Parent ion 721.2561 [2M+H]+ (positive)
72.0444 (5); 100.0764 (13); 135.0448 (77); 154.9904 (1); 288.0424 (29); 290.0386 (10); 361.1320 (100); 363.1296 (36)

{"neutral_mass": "360.1241", "formula": "C19H21ClN2O3", "precursor_ion": "C38H43Cl2N4O6+", "diagnostic_ions": "135.0448 = methylenedioxybenzyl or methoxybenzoyl", "smiles": "CCN(CC)C(=O)c1ccc(NC(=O)c2ccc(OC)cc2)cc1Cl", "instrument": "Bruker timsTOF Pro 2", "collision_energy": "60 eV", "ccs": "267.2"}
